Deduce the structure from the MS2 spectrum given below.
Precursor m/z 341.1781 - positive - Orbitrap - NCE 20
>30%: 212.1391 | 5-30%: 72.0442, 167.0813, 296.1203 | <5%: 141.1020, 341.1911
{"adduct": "[M+H]+", "fragments": "296.1203 C14H16F2N3O2+; 212.1391 C10H18N3O2+; 167.0813 C8H11N2O2+", "neutral_losses": "C2H7N (dimethylamine or ethylamine) to 296.1203", "formula": "C16H22F2N4O2", "smiles": "C(NC(=O)Nc1c(F)cccc1F)C1CCN(C(=O)N(C)C)CC1"}
